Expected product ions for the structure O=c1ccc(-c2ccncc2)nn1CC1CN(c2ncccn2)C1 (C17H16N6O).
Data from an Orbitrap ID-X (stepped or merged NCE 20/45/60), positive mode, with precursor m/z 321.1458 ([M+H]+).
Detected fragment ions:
321.1455 100 C17H17N6O+
108.0553 56 C5H6N3+
148.0866 40 C8H10N3+
226.0975 17 C13H12N3O+
132.0441 9 C8H6NO+
186.0660 4 C10H8N3O+
198.1024 4 C12H12N3+
97.0392 4 C4H5N2O+
